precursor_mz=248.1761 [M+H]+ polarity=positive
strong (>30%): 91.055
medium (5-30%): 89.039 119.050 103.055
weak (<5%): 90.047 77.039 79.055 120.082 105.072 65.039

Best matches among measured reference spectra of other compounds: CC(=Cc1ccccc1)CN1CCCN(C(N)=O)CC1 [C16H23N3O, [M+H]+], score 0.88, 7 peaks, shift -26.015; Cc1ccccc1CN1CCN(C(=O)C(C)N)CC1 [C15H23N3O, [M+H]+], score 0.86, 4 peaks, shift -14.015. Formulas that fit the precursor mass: C14H21N3O (+1.5 ppm), C12H26NO2P (-5.2 ppm), C13H26ClNO (-5.9 ppm); 5 CHNOPSFCl formulas within 10 ppm. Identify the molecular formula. C14H21N3O. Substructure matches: amide, primary amine, tertiary amine, benzene ring, pyrrolidine. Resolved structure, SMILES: CN(C)Cc1cccc(C(=O)N2CCC(N)C2)c1. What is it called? (3R)-1-{3-[(dimethylamino)methyl]benzoyl}pyrrolidin-3-amine. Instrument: Bruker timsTOF Pro 2. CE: 60 eV. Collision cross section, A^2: 167.4.
